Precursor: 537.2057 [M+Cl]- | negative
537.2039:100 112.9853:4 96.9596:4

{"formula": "C28H35FO7", "precursor_ion": "C28H35ClFO7-", "instrument": "Orbitrap ID-X", "collision_energy": "NCE 20"}
